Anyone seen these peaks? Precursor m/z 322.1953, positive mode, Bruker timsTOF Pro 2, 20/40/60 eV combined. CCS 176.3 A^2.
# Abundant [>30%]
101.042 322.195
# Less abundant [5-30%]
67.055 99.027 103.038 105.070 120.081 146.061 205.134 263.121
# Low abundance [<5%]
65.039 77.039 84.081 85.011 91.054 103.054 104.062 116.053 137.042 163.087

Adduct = [M+H]+
Neutral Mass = 321.1875
Precursor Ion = C17H28N3OS+
Fragments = 263.121 C14H19N2OS+; 205.134 C12H17N2O+; 146.061 C9H8NO+; 101.042 C5H9S+; 99.027 C5H7S+
Diagnostic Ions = 91.054 = benzyl/tropylium
Formula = C17H27N3OS
Rdbe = 6
Groups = tertiary amine, urea, thioether, benzene ring
Smiles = N(Cc1cccc(CN(C)CC)c1)C(=O)NC1CCCSC1
Name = 3-[(3-{[ethyl(methyl)amino]methyl}phenyl)methyl]-1-(thian-3-yl)urea
